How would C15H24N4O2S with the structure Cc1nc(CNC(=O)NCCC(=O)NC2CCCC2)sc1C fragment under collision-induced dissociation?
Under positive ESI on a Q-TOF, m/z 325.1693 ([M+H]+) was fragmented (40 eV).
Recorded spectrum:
86.018 = 4, 86.096 = 6 <C5H12N+>, 115.051 = 5 <C4H7N2O2+>, 126.038 = 100 <C6H8NS+>, 128.033 = 5
140.108 = 6 <C8H14NO+>, 157.134 = 7 <C8H17N2O+>, 169.044 = 7 <C7H9N2OS+>, 183.113 = 2 <C9H15N2O2+>
Collision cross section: 181.8
